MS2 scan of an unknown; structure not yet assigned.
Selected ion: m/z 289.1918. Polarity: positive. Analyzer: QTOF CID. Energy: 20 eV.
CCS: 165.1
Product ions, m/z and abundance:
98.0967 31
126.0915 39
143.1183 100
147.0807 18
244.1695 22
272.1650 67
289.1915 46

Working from [M+H]+: M = 289.1918 - 1.0073 = 288.1845 Da.
At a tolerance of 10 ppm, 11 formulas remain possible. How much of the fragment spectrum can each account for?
C14H25FN2O3 -1.4 ppm, 61%
C17H24N2O2 +2.6 ppm, 100%
C10H21FN8O +7.9 ppm, 61%
Fragment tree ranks C17H24N2O2 first (+2.6 ppm, RDBE 7).
What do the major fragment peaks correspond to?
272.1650 C17H22NO2+, loss of ammonia (H3N)
244.1695 C16H22NO+, loss of formamide (or NH3 + CO) (CH3NO)
147.0807 C10H11O+, loss of C7H14N2O
143.1183 C7H15N2O+, loss of C10H10O
126.0915 C7H12NO+, loss of C10H13NO
98.0967 C6H12N+, loss of C11H13NO2
Annotation: CC1CCC(C(N)=O)CN1C(=O)CCCc1ccccc1, C17H24N2O2
